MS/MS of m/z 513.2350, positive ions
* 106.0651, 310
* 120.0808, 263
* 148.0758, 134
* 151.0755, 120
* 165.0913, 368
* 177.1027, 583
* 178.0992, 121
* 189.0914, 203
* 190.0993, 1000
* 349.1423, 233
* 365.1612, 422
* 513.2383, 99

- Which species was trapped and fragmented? [M+H]+
- What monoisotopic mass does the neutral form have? 512.2287
- Which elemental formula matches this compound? C29H31F3N2O3
- What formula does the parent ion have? C29H32F3N2O3+
- Annotate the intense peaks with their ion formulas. 190.0993 C12H14O2+, 177.1027 C10H13N2O+, 165.0913 C10H13O2+
- Functional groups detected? amide, methoxy, tertiary amine, benzene ring, trifluoromethyl
- Assigned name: Almorexant
- Identify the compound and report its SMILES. c1(CCC2c3cc(OC)c(OC)cc3CCN2C(C(=O)NC)c2ccccc2)ccc(C(F)(F)F)cc1
- Instrument: Orbitrap ID-X
- Collision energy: 30% (normalized)
